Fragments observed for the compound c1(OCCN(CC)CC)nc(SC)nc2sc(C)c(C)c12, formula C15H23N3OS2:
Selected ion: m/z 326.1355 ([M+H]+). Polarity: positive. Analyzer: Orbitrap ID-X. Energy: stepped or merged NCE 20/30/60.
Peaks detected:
strong (>30%): 75.0262 100.1121 [C6H14N+] 253.0465 [C11H13N2OS2+]
medium (5-30%): 44.0495 [C2H6N+] 72.0807 [C4H10N+] 193.9969 [C8H6N2S2+] 205.0432 [C10H9N2OS+] 209.0204 [C9H9N2S2+] 238.0231 [C10H10N2OS2+] 326.1359 [C15H24N3OS2+]
weak (<5%): 46.9950 [CH3S+] 100.0216 179.0276 [C8H7N2OS+] 237.0155 [C10H9N2OS2+]
